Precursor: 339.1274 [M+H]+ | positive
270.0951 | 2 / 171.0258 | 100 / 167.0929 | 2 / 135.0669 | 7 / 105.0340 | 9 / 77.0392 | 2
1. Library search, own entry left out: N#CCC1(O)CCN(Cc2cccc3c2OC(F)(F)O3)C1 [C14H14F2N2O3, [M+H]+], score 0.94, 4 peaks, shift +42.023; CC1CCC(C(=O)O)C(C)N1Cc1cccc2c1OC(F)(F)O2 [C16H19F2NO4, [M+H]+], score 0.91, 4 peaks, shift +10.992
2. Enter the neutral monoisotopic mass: 338.1190
3. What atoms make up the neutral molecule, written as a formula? C15H16F2N4O3
4. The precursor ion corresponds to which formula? C15H17F2N4O3+
5. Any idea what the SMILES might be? c12ccc(CN3CC(OC)CC3c3ncn[nH]3)cc1OC(F)(F)O2
6. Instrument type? Bruker timsTOF Pro 2
7. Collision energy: 40 eV
8. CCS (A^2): 173.3
